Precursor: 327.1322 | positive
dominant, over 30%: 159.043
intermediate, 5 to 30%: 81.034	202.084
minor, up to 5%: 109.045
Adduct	[M+H]+
Neutral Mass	326.1242
Formula	C16H17F3N2O2
Precursor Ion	C16H18F3N2O2+
Smiles	c1ccc(CNC(=O)CN(C)Cc2ccc(C(F)(F)F)cc2)o1
Name	N-[(furan-2-yl)methyl]-2-[methyl({[4-(trifluoromethyl)phenyl]methyl})amino]acetamide
Instrument	Bruker timsTOF Pro 2
Collision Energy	40 eV
Ccs	175.7
